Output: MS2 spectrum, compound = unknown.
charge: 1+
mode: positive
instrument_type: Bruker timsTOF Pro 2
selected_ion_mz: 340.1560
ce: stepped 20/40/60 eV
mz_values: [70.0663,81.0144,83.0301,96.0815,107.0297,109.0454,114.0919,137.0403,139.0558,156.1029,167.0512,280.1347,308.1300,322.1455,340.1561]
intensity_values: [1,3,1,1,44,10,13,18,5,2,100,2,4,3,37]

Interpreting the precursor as [M+H]+ gives M = 340.1560 - 1.0073, i.e. 339.1487 Da.
Of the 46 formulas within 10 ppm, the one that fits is C17H22FNO5 (+1.5 ppm, RDBE 7).
Which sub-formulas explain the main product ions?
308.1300 C16H19FNO4+, loss of methanol (CH4O)
167.0512 C9H8FO2+, loss of C8H15NO3
139.0558 C8H8FO+, loss of C9H15NO4
137.0403 C8H6FO+, loss of C9H17NO4
114.0919 C6H12NO+, loss of C11H11FO4
109.0454 C7H6F+, loss of C10H17NO5; fluorobenzyl
107.0297 C7H4F+, loss of C10H19NO5
The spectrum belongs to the C17H22FNO5 compound COCc1cc(C(=O)N(CCC(=O)O)CC2CCCO2)ccc1F.
The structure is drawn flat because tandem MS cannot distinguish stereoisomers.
